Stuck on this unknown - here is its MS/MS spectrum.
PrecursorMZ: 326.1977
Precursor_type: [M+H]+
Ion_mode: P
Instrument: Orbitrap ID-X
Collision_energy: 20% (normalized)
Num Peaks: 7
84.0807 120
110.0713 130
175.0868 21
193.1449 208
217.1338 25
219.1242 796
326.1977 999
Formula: C18H23N5O
Groups: urea; benzene ring; piperidine; pyrimidine
Smiles: N(C(=O)N1CCC(N(C)c2ccncn2)CC1)c1ccccc1C
